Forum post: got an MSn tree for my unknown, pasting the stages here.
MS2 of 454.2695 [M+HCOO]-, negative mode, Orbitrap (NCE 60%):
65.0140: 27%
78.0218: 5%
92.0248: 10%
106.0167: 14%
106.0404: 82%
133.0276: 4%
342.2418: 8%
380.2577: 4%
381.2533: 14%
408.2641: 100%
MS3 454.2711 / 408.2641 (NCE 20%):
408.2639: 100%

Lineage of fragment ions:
C26H36N3O4-, minus CH2O2 gives C25H34N3O2-
{"formula": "C25H35N3O2", "smiles": "CC1(O)CCC2C(CCC3C2CCC2(C)C(C(=O)Cn4cc(C#N)cn4)CCC32)C1", "name": "Zuranolone"}
